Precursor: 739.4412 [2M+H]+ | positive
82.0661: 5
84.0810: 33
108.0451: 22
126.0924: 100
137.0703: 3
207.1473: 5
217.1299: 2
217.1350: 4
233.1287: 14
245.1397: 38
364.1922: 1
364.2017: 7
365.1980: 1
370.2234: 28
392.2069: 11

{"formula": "C20H27N5O2", "fragments": "245.1397 C13H17N4O+, 126.0924 C7H12NO+, 84.0810 C5H10N+", "diagnostic_ions": "84.0810 = tetrahydropyridinium (piperidine type)", "rdbe": "10", "smiles": "C#CCCC1(CCNC(=O)c2ccc(C3CCCCN3C(C)=O)n2C)N=N1", "instrument": "Bruker timsTOF Pro 2", "collision_energy": "stepped 20/40/60 eV", "ccs": "271.7"}
